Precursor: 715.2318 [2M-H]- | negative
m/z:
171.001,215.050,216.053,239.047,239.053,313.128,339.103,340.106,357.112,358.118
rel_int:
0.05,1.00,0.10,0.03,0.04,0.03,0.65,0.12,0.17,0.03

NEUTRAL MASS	358.1199
FORMULA	C15H22N2O6S
GROUPS	carboxylic acid; amide; phenol; sulfonamide; benzene ring
SMILES	CN(C)S(=O)(=O)c1ccc(O)c(NC(=O)CC(C)(C)CC(=O)O)c1
INSTRUMENT	Bruker timsTOF Pro 2
COLLISION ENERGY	60 eV
CCS	257.4
